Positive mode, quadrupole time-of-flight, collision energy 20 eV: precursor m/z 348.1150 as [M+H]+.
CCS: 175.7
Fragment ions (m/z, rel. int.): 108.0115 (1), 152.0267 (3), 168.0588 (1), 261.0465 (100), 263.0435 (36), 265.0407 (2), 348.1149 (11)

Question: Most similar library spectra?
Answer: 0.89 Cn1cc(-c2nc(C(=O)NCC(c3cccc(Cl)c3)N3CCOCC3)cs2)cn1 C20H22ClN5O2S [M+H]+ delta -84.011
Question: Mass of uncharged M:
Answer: 347.1070
Question: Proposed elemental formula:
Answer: C14H22ClN3O3S
Question: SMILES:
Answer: CN(C)C(CNS(=O)(=O)N1CCOCC1)c1ccccc1Cl
